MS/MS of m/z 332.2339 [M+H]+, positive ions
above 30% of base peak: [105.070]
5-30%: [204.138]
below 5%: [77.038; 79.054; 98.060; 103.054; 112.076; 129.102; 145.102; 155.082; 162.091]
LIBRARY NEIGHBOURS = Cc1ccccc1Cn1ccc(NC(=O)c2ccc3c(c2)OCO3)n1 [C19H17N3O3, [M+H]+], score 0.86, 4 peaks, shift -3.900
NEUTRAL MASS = 331.2260
CANDIDATE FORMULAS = C12H29N9S (-0.1 ppm), C19H29N3O2 (+2.0 ppm), C17H34NO3P (-3.0 ppm), C18H34ClNO2 (-3.6 ppm), C14H30ClN7 (+4.5 ppm); 13 CHNOPSFCl formulas within 10 ppm
FORMULA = C19H29N3O2
PRECURSOR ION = C19H30N3O2+
SMILES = CCC(Cc1ccc(C)cc1)N(C)C(=O)NC1CCC(=O)N(C)C1
INSTRUMENT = Bruker timsTOF Pro 2
COLLISION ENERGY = 40 eV
CCS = 176.1
